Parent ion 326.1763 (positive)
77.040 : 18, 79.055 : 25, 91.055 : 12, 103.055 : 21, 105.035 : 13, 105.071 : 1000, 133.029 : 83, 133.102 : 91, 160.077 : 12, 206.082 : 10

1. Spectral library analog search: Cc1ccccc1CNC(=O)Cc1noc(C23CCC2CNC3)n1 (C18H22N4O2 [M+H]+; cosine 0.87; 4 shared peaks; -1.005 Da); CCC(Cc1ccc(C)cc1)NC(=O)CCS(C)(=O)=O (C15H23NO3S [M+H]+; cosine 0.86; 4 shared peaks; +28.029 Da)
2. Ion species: [M+H]+
3. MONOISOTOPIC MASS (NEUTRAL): 325.1678
4. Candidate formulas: C20H23NO3 (+3.8 ppm), C12H27N3O5S (+5.8 ppm), C17H27NO3S (-6.6 ppm); 28 CHNOPSFCl formulas within 10 ppm
5. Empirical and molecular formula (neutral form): C20H23NO3
6. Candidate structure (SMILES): Cc1ccc(C(C)CN2CCOc3c(cccc3C(=O)O)C2)cc1
7. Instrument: Bruker timsTOF Pro 2
8. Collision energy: 40 eV
